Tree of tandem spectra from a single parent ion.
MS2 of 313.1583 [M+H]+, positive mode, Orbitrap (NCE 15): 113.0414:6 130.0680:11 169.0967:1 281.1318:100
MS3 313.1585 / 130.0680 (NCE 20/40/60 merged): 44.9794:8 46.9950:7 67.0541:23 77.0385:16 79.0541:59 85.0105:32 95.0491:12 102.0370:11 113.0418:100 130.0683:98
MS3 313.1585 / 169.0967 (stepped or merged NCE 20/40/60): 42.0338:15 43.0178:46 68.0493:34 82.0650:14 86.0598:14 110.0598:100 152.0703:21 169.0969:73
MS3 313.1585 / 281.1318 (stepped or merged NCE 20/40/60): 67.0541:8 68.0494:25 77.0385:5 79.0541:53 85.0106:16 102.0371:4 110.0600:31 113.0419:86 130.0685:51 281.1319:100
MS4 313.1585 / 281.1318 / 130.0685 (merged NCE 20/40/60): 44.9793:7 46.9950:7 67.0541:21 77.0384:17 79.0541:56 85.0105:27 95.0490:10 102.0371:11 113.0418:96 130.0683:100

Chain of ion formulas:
C15H25N2O3S+, minus C9H13NO3 gives C6H12NS+
C15H25N2O3S+, minus C7H12OS gives C8H13N2O2+
C15H25N2O3S+, minus CH4O gives C14H21N2O2S+, minus C8H9NO2 gives C6H12NS+
Q: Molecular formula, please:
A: C15H24N2O3S
Q: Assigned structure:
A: COC1(CNC(=O)CCc2c(C)noc2C)CCSCC1
